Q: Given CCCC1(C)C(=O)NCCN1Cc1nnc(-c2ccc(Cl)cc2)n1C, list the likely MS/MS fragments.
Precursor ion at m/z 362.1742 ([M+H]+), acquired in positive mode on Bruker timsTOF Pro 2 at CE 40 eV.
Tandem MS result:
abundant [above 30% of base peak]	127.0870 [C6H11N2O+] / 140.1074 [C8H14NO+] / 141.1391 [C8H17N2+]
less abundant [5-30%]	84.0807 [C5H10N+] / 97.0651 [C6H9O+] / 112.1124 [C7H14N+] / 169.1339 [C9H17N2O+] / 194.0486 [C9H9ClN3+] / 206.0475 [C10H9ClN3+]
low abundance [below 5%]	98.0968 [C6H12N+] / 110.0968 [C7H12N+] / 124.1122 [C8H14N+]
CCS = 193.8
